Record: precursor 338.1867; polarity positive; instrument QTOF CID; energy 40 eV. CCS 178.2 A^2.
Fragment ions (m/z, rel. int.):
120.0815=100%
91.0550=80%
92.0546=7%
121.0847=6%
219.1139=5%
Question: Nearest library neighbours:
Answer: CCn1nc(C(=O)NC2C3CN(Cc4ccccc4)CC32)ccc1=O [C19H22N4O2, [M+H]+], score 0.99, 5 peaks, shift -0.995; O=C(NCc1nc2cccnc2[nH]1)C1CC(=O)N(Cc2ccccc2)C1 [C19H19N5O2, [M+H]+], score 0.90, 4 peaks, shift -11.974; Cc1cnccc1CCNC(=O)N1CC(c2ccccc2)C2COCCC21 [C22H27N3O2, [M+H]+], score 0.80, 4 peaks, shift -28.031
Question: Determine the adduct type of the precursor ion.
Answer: [M+H]+
Question: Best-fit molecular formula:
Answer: C20H23N3O2
Question: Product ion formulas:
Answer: 219.1139 C12H15N2O2+; 120.0815 C8H10N+; 91.0550 C7H7+
Question: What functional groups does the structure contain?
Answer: amide, lactam, benzene ring, pyridine
Question: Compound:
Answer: 1-benzyl-N-[2-(6-methylpyridin-2-yl)ethyl]-5-oxopyrrolidine-3-carboxamide
Question: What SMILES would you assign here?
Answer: Cc1cccc(CCNC(=O)C2CC(=O)N(Cc3ccccc3)C2)n1
